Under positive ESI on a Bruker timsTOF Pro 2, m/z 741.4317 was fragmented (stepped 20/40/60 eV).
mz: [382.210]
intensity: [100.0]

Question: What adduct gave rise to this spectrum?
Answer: [2M+Na]+
Question: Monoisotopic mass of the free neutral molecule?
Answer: 359.2209
Question: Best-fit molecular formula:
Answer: C20H29N3O3
Question: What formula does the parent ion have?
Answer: C40H58N6NaO6+
Question: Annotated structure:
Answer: C1CCC(C2Cc3ccc(OC)cc3CN2C(=O)CCNC(N)=O)CC1
